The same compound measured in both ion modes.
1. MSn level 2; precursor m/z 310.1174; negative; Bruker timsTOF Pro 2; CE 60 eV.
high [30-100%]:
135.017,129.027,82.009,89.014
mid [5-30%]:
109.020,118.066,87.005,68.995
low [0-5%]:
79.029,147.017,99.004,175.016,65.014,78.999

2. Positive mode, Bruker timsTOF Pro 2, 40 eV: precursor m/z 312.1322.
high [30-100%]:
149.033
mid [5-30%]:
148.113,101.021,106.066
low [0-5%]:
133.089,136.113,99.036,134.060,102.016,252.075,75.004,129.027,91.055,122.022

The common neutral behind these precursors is 311.1247 from 310.1174 as [M-H]-; 311.1249 from 312.1322 as [M+H]+.
State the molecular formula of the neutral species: C15H16F3N3O
Assign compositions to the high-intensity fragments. from the [M-H]- precursor, 135.017 C4H2F3N2-, 129.027 C5H3F2N2-, 118.066 C8H8N-, 109.020 C5H2FN2-, 89.014 C5HN2-
Give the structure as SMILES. CC(C)c1cccc(NC(=O)Cn2ccc(C(F)(F)F)n2)c1
